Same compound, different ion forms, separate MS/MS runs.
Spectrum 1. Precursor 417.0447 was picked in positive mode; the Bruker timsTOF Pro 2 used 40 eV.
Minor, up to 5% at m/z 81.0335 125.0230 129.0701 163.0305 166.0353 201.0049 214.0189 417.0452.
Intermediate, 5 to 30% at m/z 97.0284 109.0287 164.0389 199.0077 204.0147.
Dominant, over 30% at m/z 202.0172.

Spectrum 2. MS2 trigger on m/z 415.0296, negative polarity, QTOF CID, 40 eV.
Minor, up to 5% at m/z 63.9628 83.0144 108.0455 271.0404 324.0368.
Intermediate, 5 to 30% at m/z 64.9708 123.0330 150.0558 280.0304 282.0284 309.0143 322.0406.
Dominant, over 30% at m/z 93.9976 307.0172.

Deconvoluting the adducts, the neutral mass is 416.0374 from 417.0447 as [M+H]+; 416.0369 from 415.0296 as [M-H]-.
Assigned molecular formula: C17H18Cl2N2O4S. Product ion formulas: from the [M-H]- precursor, 322.0406 C16H14Cl2NO2-; 280.0304 C14H12Cl2NO-; 150.0558 C8H8NO2-; 93.9976 CH4NO2S-; 64.9708 HO2S-. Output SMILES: CNS(=O)(=O)c1cc(C(=O)N2CCc3c(Cl)cc(Cl)cc3C2C)c(C)o1.
